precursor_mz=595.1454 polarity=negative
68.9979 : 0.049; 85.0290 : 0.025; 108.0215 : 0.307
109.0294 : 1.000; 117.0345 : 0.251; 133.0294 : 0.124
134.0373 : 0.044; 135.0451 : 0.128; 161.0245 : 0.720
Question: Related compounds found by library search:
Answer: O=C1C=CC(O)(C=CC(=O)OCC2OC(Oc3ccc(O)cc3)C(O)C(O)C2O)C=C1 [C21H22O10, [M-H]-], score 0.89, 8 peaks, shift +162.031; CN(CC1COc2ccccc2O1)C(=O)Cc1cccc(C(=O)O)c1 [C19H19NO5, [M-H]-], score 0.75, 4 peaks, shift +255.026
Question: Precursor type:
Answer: [M-H]-
Question: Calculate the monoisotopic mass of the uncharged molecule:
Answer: 596.1530
Question: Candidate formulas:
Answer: C18H35Cl2N6O10P (-0.4 ppm), C30H28O13 (-0.5 ppm), C31H23F2N6O3P (-1.8 ppm), C33H26F5O3P (-2.2 ppm); 464 CHNOPSFCl formulas within 5 ppm
Question: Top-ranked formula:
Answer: C30H28O13
Question: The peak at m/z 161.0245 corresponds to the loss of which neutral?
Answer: C21H22O10
Question: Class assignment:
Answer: Lipids and lipid-like molecules > Saccharolipids
Question: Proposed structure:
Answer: O=C1C=CC(O)(C=CC(=O)OCC2OC(Oc3ccc(O)cc3)C(O)C(OC(=O)C=CC3(O)C=CC(=O)C=C3)C2O)C=C1
Question: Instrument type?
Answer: Orbitrap ID-X
Question: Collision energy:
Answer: NCE 60
